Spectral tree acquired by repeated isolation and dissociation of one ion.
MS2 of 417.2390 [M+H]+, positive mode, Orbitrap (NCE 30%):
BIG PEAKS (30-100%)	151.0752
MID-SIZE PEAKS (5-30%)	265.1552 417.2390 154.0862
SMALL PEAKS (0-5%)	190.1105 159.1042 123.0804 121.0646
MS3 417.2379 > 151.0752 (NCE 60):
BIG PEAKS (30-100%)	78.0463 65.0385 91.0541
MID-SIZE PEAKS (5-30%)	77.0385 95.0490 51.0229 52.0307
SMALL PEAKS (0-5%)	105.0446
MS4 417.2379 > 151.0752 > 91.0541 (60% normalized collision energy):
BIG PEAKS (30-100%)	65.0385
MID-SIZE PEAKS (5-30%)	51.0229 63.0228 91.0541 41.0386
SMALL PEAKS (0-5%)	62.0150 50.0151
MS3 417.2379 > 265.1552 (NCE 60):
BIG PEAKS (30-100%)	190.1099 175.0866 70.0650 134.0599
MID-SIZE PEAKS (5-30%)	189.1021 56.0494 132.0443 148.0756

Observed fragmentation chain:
C23H33N2O5+ -(C14H22N2O3)-> C9H11O2+ -(C2H4O2)-> C7H7+
C23H33N2O5+ -(C9H12O2)-> C14H21N2O3+
Formula	C23H32N2O5
Smiles	COc1ccc(OC)c(COCC(O)CN2CCN(c3ccccc3OC)CC2)c1
